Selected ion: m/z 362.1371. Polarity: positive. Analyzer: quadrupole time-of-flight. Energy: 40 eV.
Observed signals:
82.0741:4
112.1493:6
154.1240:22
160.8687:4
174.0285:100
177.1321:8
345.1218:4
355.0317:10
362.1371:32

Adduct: [M+Na]+
Formula: C20H21NO4
Smiles: c1cccc2c1COC21CCN(C(=O)c2cccc(OC)c2OC)C1
